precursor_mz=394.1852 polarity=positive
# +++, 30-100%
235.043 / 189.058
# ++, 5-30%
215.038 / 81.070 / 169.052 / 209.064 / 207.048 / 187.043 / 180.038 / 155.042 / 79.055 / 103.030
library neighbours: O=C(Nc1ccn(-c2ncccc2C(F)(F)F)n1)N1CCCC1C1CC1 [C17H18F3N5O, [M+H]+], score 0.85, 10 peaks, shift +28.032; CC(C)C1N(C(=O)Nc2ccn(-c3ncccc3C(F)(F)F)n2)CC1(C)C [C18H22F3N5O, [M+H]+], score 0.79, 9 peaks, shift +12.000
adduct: [M+H]+
formula: C19H22F3N5O
precursor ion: C19H23F3N5O+
smiles: O=C(Nc1ccn(-c2ncccc2C(F)(F)F)n1)N1CCCC1C1CCCC1
instrument: Bruker timsTOF Pro 2
collision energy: 60 eV
ccs: 190.3
